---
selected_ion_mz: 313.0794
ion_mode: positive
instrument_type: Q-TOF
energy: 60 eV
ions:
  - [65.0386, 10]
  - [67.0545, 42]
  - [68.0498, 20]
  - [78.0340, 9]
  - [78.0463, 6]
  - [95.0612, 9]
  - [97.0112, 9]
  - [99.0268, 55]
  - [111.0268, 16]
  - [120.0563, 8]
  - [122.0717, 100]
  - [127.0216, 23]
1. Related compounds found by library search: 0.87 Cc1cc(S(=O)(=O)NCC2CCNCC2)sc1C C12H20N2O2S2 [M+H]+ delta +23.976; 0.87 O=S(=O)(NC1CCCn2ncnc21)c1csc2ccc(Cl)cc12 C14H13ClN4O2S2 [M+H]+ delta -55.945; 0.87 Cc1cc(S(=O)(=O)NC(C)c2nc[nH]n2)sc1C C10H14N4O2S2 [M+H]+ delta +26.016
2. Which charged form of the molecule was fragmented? [M+H]+
3. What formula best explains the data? C12H16N4O2S2
4. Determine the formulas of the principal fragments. 122.0717 C6H8N3+; 111.0268 C6H7S+; 99.0268 C5H7S+; 95.0612 C5H7N2+; 68.0498 C4H6N+
5. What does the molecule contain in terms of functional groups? sulfonamide; thiophene
6. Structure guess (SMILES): Cc1cc(S(=O)(=O)NC2CCCn3ncnc32)sc1C
